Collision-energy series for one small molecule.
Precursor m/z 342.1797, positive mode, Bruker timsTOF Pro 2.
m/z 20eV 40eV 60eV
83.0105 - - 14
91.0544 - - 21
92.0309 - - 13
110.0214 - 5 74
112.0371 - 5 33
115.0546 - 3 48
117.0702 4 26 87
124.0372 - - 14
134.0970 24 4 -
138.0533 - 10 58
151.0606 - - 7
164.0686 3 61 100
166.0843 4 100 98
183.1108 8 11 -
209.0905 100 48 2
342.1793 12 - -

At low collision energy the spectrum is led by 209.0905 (C8H12F3N2O+); at high energy, 164.0686 (C7H9F3N+) takes over.
How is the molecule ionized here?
[M+H]+
Annotate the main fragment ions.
209.0905 C8H12F3N2O+; 183.1108 C7H14F3N2+; 166.0843 C7H11F3N+; 164.0686 C7H9F3N+; 138.0533 C5H7F3N+; 134.0970 C9H12N+; 124.0372 C4H5F3N+; 117.0702 C9H9+
What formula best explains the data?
C17H22F3N3O
Putative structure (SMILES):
O=C(NCC1CCN(CC(F)(F)F)C1)NC1Cc2ccccc2C1
Identity:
1-(2,3-dihydro-1H-inden-2-yl)-3-{[1-(2,2,2-trifluoroethyl)pyrrolidin-3-yl]methyl}urea
